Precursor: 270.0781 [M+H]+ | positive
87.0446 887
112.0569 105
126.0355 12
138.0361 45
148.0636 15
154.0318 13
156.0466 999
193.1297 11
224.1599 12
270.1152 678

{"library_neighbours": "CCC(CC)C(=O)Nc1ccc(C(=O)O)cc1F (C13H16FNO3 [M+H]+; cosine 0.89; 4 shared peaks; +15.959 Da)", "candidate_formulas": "C8H8F5N5 (+3.1 ppm), C12H12FNO5 (+3.2 ppm), C10H14F3NO2S (+4.0 ppm), C10H17F2NOS2 (-4.2 ppm), C11H13FN3O2P (-7.9 ppm); 23 CHNOPSFCl formulas within 10 ppm", "formula": "C12H12FNO5", "groups": "carboxylic acid, amide, benzene ring, aryl fluoride", "smiles": "O=C(O)c1ccc(NC(=O)C2COCCO2)c(F)c1", "name": "4-(1,4-dioxane-2-amido)-3-fluorobenzoic acid", "instrument": "Bruker timsTOF Pro 2", "collision_energy": "20 eV"}
